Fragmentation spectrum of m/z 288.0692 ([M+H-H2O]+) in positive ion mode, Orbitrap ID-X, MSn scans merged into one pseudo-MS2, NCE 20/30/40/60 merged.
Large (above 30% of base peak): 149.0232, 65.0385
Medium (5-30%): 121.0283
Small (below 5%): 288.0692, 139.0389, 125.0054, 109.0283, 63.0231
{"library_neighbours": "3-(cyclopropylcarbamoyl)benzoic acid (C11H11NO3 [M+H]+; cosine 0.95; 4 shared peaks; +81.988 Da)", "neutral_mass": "305.0722", "candidate_formulas": "C15H15NO4S (+1.0 ppm), C13H17F2NOS2 (+1.7 ppm), C9H21Cl2N3O2S (-2.2 ppm), C10H13ClF5N3 (+2.2 ppm); 25 CHNOPSFCl formulas within 5 ppm", "formula": "C15H15NO4S", "precursor_ion": "C15H14NO3S+", "fragments": "149.0232 C8H5O3+, 121.0283 C7H5O2+, 65.0385 C5H5+", "smiles": "Cc1ccsc1C(O)CNC(=O)c1ccc2c(c1)OCO2"}
